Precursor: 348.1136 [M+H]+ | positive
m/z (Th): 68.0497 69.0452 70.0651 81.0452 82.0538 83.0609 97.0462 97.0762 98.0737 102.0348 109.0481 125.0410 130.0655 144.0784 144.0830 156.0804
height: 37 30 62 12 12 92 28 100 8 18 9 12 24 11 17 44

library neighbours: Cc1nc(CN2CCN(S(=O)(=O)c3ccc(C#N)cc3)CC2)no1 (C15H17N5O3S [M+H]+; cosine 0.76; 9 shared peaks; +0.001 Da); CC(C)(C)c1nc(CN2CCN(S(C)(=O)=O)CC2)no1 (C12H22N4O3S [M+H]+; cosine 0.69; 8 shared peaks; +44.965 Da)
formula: C15H17N5O3S
fragments: 97.0762 C5H9N2+, 83.0609 C4H7N2+, 70.0651 C4H8N+, 69.0452 C3H5N2+, 68.0497 C4H6N+
smiles: o1nc(CN2CCN(S(=O)(=O)c3cccc(C#N)c3)CC2)nc1C
name: 3-({4-[(5-methyl-1,2,4-oxadiazol-3-yl)methyl]piperazin-1-yl}sulfonyl)benzonitrile
instrument: Bruker timsTOF Pro 2
collision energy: 60 eV
ccs: 184.8
